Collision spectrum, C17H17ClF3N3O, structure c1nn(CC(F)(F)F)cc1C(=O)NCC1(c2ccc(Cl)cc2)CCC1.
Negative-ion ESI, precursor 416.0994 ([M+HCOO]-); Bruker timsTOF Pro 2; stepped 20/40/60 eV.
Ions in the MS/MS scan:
major [above 30% of base peak]: 370.094 [C17H16ClF3N3O-]
moderate [5-30%]: 109.020 [C5H2FN2-]; 129.027 [C5H3F2N2-]; 149.033 [C5H4F3N2-]
minor [below 5%]: 89.014 [C5HN2-]; 165.048 [C10H10Cl-]; 342.063 [C15H12ClF3N3O-]
